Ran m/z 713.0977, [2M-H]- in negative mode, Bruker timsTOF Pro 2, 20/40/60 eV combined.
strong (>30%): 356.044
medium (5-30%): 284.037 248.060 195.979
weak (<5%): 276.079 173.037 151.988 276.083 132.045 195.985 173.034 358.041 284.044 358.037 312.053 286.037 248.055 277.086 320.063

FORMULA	C17H12ClN3O4
FRAGMENTS	356.044 C17H11ClN3O4-
NAME	4-chloro-3-(3-methyl-4-oxo-3,4-dihydrophthalazine-1-amido)benzoic acid
SMILES	Cn1nc(C(=O)Nc2cc(C(=O)O)ccc2Cl)c2ccccc2c1=O
